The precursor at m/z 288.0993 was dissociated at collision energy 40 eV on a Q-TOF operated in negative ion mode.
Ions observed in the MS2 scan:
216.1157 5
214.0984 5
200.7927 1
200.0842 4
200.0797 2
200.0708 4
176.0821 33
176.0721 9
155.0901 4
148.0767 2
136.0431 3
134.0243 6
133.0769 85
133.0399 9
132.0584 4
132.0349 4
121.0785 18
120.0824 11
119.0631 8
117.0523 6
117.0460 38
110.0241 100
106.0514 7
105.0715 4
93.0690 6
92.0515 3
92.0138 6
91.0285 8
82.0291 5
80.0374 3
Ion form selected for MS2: [M-H]-
Precursor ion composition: C14H14N3O4-
Composition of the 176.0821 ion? C9H10N3O-
What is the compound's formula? C14H15N3O4
Rings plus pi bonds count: 9
Molecular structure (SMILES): O=C(O)c1cn[nH]c1C1CCCCN1C(=O)c1ccoc1
Identity: 5-[1-(furan-3-carbonyl)piperidin-2-yl]-1H-pyrazole-4-carboxylic acid
